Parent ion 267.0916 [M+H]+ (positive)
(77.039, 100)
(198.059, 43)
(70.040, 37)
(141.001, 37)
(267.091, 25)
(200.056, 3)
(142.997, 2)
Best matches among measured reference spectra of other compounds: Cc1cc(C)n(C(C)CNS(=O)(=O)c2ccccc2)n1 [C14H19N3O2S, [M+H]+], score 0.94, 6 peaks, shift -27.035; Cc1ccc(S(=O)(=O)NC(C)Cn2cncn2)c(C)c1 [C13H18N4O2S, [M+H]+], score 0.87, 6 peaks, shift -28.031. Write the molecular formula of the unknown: C11H14N4O2S. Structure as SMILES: CC(Cn1cncn1)NS(=O)(=O)c1ccccc1. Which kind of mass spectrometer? Bruker timsTOF Pro 2. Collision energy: stepped 20/40/60 eV. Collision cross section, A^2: 155.8.
